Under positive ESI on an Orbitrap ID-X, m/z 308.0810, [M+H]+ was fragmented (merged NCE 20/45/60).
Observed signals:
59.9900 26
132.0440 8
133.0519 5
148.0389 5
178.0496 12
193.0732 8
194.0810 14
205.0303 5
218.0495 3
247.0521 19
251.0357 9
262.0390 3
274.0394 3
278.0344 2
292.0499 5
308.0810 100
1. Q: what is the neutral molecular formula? C12H13N5O3S
2. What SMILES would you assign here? COc1cc(-c2nnc3sc(N)nn23)cc(OC)c1OC
